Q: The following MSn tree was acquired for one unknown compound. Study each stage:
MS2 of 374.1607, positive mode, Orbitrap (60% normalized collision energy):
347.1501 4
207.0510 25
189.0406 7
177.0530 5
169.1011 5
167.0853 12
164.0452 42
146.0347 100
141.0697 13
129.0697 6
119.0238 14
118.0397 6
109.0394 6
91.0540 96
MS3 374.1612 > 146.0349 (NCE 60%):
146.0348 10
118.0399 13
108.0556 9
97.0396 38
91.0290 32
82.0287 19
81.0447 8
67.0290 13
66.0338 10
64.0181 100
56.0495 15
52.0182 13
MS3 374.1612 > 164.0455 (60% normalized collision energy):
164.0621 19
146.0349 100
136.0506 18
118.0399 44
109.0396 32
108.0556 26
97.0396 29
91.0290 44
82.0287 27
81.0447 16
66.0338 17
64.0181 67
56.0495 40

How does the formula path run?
C21H20N5O2+ -(C14H16N2O)-> C7H4N3O+
ADDUCT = [M+H]+
FORMULA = C21H19N5O2
SMILES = n12ncc(C(N)=O)c1nccc2C(=O)N1C2C=C(c3ccccc3)CC1CC2
